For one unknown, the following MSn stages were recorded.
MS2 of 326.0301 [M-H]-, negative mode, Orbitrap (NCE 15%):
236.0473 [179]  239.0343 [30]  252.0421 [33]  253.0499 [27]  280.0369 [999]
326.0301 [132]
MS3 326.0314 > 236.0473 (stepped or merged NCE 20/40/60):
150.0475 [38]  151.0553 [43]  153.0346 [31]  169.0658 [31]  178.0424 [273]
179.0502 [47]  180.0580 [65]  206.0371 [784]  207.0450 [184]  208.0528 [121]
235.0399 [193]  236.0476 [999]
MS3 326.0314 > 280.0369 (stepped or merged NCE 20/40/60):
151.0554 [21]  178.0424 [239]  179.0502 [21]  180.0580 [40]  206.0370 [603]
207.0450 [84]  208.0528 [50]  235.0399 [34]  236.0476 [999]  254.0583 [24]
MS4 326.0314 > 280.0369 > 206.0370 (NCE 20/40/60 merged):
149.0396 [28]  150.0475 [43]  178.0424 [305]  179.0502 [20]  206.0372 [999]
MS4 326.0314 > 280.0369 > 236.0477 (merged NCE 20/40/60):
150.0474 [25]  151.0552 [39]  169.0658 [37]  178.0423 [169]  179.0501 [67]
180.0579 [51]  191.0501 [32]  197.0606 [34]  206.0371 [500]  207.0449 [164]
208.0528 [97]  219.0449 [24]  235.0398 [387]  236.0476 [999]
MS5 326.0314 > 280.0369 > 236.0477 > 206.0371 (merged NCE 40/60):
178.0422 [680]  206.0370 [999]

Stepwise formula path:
C16H8NO7- -(CNO4)-> C15H8O3-
C16H8NO7- -(NO2)-> C16H8O5- -(C2H2O3)-> C14H6O2-
C16H8NO7- -(NO2)-> C16H8O5- -(CO2)-> C15H8O3- -(CH2O)-> C14H6O2-
Formula: C16H9NO7
Class: Phenanthrenes and derivatives
Name: Aristolochic acid C
Smiles: c1(C(=O)O)cc2c(c3c1c([N+](=O)[O-])cc1ccc(O)cc13)OCO2
Main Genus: Aristolochia
